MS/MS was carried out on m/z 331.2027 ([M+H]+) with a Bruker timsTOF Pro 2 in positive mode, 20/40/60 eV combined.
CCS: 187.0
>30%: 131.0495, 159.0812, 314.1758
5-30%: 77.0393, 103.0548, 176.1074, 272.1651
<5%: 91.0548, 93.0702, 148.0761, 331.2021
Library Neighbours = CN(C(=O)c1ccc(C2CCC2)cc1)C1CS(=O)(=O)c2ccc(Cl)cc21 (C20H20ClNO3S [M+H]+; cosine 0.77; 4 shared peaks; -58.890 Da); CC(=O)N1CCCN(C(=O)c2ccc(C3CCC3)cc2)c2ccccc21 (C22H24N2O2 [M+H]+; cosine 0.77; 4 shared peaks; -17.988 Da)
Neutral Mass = 330.1943
Candidate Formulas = C17H31O4P (-1.7 ppm), C19H26N2O3 (+3.3 ppm), C17H28F2N2S (+3.9 ppm), C9H24F2N8O3 (+4.5 ppm); 26 CHNOPSFCl formulas within 10 ppm
Formula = C19H26N2O3
Smiles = NC(=O)CC(NC(=O)c1ccc(C2CCC2)cc1)C1CCOCC1
Name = 3-[(4-cyclobutylphenyl)formamido]-3-(oxan-4-yl)propanamide
